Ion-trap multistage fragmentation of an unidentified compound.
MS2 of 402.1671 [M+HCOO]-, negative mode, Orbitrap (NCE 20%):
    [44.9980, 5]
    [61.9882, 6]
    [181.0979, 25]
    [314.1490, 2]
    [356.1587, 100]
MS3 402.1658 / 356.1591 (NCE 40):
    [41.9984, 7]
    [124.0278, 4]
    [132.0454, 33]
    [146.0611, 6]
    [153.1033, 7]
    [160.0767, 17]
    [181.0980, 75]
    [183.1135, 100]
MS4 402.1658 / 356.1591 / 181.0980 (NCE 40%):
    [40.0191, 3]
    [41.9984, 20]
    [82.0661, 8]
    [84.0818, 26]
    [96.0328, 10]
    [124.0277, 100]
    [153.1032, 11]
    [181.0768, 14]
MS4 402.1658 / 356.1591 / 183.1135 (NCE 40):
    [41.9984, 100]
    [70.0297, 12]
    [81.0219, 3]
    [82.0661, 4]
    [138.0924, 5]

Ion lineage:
C20H24N3O6-, minus CH2O2 gives C19H22N3O4-, minus C10H9NO2 gives C9H13N2O2-
C20H24N3O6-, minus CH2O2 gives C19H22N3O4-, minus C10H7NO2 gives C9H15N2O2-
FORMULA	C19H23N3O4
SMILES	CC(=O)N1c2ccccc2C2(O)CC3C(=O)NC(CC(C)C)C(=O)N3C12
NAME	Protubonine A
